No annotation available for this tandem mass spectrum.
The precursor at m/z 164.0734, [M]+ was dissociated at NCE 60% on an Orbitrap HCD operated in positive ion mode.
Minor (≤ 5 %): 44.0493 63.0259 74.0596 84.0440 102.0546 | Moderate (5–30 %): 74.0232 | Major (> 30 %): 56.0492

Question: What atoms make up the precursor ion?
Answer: C6H14NO2S+
Question: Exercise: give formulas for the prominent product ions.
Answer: 74.0232 C2H4NO2+, 56.0492 C3H6N+, 44.0493 C2H6N+
Question: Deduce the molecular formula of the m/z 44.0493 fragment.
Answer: C2H6N+
Question: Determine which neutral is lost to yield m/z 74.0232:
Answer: C4H10S
Question: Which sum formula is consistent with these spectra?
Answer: C6H14NO2S+
Question: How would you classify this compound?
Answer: Amino acids, peptides, and analogues
Question: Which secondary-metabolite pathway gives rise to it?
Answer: Amino acids and Peptides; Small peptides; Aminoacids
Question: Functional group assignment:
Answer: carboxylic acid; primary amine
Question: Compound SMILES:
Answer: C[S+](C)CCC(N)C(=O)O
Question: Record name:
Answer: S-Methyl-L-methionine
